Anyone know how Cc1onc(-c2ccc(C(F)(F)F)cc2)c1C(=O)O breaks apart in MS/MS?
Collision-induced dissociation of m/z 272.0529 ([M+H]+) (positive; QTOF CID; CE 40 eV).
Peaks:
145.0265 999 C7H4F3+
212.0323 755 C10H5F3NO+
184.0375 737 C9H5F3N+
173.0218 274
157.0262 145
134.0397 61
93.0585 50
142.0466 48
CCS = 155.3
